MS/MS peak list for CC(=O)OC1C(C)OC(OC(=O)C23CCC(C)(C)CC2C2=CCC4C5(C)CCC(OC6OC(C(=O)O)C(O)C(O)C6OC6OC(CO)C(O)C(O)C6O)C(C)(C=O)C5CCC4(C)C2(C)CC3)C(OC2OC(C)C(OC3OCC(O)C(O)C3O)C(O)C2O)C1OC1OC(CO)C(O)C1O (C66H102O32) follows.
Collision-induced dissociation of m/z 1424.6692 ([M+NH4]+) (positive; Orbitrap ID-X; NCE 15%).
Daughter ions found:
**HIGH** 111.044; 189.076 [C8H13O5+]; 335.134
**MID** 171.065 [C8H11O4+]; 317.122; 321.118; 453.338
